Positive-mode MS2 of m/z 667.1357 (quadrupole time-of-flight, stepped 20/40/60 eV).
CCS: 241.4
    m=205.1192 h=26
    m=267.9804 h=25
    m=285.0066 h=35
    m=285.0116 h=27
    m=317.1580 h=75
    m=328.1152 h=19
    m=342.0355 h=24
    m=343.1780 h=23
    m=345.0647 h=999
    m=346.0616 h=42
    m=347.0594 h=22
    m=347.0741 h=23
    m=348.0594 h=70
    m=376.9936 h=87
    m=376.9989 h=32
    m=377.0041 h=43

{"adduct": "[2M+Na]+", "neutral_mass": "322.0736", "formula": "C13H14N4O4S", "rdbe": "9"}
